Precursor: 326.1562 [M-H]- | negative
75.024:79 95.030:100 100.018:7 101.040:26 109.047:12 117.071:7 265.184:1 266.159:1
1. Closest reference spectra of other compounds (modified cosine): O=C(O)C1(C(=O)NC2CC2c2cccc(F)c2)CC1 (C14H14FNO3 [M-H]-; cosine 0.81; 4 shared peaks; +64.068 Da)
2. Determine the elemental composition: C20H22FNO2
3. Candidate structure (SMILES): CC(c1cccc(F)c1)N1CCC(c2ccccc2C(=O)O)CC1
4. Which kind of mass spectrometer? Bruker timsTOF Pro 2
5. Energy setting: 60 eV
6. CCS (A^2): 183.1
